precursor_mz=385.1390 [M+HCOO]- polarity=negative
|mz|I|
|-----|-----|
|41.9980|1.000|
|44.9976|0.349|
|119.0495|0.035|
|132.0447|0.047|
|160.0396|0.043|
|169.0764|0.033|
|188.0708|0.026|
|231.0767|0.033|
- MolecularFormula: C19H20N2O4
- Which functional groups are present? amide; ketone; carbamate; benzene ring
- Give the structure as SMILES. CC(NC(=O)OCc1ccccc1)C(=O)NCC(=O)c1ccccc1
- Title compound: [1-(2-oxo-2-phenyl-ethylcarbamoyl)-ethyl]-carbamic acid benzyl ester
- Which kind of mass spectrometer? Orbitrap ID-X
- Collision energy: NCE 60%
